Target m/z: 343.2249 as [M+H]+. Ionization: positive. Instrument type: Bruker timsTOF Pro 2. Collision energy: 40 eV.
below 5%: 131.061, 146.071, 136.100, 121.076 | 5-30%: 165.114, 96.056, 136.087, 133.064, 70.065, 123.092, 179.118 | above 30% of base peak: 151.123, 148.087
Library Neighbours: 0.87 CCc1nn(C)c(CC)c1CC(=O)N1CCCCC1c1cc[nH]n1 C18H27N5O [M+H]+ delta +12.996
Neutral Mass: 342.2168
Candidate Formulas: C10H28ClFN10 (+1.5 ppm), C18H26N6O (+2.4 ppm), C17H33F3OS (-8.2 ppm); 25 CHNOPSFCl formulas within 10 ppm
Formula: C18H26N6O
Precursor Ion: C18H27N6O+
Fragments: 179.118 C10H15N2O+, 165.114 C8H13N4+, 151.123 C9H15N2+, 148.087 C8H10N3+, 136.087 C7H10N3+, 123.092 C7H11N2+, 96.056 C4H6N3+, 70.065 C4H8N+
Diagnostic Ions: 70.065 = pyrrolinium (proline/pyrrolidine immonium)
Groups: amide; pyrrolidine; pyrazole
Smiles: CCc1nn(C)c(CC)c1CC(=O)N1CCCC1c1ccc(N)nn1
